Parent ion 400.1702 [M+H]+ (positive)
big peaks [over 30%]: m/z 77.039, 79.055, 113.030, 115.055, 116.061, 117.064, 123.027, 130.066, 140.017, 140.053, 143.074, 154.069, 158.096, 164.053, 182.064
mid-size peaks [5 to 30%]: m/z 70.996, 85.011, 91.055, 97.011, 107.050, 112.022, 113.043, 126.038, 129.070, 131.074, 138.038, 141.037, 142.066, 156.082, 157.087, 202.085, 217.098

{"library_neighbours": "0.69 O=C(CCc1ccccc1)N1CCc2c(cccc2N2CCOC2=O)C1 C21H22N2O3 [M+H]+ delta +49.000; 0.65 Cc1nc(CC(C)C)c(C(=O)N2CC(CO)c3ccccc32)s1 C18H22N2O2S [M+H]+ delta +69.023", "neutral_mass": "399.1617", "formula": "C21H25N3O3S", "fragments": "164.053 C9H10NS+; 143.074 C10H9N+; 130.066 C9H8N+", "diagnostic_ions": "77.039 = phenyl", "groups": "amide; carbamate; benzene ring; thiazole", "smiles": "Cc1nc(CC(C)C)c(C(=O)N2CCc3c(cccc3N3CCOC3=O)C2)s1", "instrument": "Bruker timsTOF Pro 2", "collision_energy": "60 eV", "ccs": "194.1"}
